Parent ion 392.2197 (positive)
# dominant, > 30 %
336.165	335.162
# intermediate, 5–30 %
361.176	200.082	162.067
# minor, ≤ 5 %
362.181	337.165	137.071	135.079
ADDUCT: [M+H]+
FORMULA: C21H25N7O
FRAGMENTS: 361.176 C20H21N6O+; 335.162 C18H19N6O+; 200.082 C11H10N3O+; 162.067 C8H8N3O+
NEUTRAL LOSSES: CH5N (methylamine) to 361.176
SMILES: Cc1cc(C)n(-c2ccc(C(=O)Nc3ccc(N4CCN(C)CC4)nc3)cn2)n1
INSTRUMENT: Bruker timsTOF Pro 2
COLLISION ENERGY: 40 eV
CCS: 198.3
